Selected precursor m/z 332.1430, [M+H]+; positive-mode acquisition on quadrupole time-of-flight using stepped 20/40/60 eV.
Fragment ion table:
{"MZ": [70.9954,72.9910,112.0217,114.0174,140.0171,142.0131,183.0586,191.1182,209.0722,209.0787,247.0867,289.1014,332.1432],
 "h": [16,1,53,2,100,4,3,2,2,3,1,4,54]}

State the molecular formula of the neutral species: C17H21N3O2S
Which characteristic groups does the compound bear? amide, methoxy, aniline nitrogen, benzene ring, piperazine, thiazole
Which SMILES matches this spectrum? COc1ccccc1N1CCN(C(=O)c2sc(C)nc2C)CC1
Compound: 1-(2,4-dimethyl-1,3-thiazole-5-carbonyl)-4-(2-methoxyphenyl)piperazine
